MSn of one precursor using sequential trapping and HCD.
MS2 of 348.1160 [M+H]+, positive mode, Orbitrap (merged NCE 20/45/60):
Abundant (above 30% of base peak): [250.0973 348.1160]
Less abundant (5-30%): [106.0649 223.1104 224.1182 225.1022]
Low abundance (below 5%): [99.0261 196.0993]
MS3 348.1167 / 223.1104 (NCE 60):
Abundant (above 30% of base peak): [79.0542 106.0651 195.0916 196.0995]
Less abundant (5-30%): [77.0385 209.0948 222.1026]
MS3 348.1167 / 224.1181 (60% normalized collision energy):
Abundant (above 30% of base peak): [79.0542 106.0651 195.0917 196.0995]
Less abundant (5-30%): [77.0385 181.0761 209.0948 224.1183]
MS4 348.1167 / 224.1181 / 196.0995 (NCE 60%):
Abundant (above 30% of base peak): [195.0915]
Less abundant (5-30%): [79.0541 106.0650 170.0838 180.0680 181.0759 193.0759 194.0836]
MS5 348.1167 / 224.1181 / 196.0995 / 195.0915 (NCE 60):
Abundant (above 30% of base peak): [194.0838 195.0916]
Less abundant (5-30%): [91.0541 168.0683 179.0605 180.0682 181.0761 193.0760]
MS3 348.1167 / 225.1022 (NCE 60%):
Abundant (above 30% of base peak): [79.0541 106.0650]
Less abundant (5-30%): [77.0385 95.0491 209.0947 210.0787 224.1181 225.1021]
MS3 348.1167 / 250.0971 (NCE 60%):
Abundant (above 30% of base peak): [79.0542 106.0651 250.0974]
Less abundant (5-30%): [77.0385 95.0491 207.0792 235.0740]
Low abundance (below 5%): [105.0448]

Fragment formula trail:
C20H18N3OS+, minus C6H5OS gives C14H13N3+
C20H18N3OS+, minus C6H4OS gives C14H14N3+, minus CH2N gives C13H12N2+, minus H gives C13H11N2+
C20H18N3OS+, minus C5H6S gives C15H12N3O+
formula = C20H17N3OS
smiles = Cc1ccc2nc(-c3ccc(NC(=O)Cc4cccs4)cc3)[nH]c2c1
name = N-[4-(5-methyl-1H-benzimidazol-2-yl)phenyl]-2-(2-thienyl)acetamide
